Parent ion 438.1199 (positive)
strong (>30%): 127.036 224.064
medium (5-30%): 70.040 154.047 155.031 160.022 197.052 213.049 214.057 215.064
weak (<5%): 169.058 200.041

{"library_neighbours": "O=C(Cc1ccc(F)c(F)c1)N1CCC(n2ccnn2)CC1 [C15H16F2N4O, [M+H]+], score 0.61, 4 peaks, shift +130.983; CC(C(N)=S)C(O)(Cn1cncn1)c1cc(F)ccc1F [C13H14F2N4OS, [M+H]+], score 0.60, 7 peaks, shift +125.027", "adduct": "[M+H]+", "candidate_formulas": "C22H17F2N5OS (+1.0 ppm), C22H20N3O5P (-3.3 ppm), C15H21ClF5N3O4 (-3.3 ppm); 125 CHNOPSFCl formulas within 5 ppm", "formula": "C22H17F2N5OS", "fragments": "224.064 C10H8F2N3O+; 160.022 C9H6NS+; 155.031 C8H5F2O+; 127.036 C7H5F2+; 70.040 C2H4N3+", "rdbe": "16", "class": "Benzenoids > Benzene and substituted derivatives > Phenylpropanes", "groups": "alcohol, nitrile, benzene ring, thiazole, aryl fluoride", "name": "Isavuconazole", "smiles": "CC(c1nc(-c2ccc(C#N)cc2)cs1)C(O)(Cn1cncn1)c1cc(F)ccc1F", "instrument": "Orbitrap ID-X", "collision_energy": "60% (normalized)"}
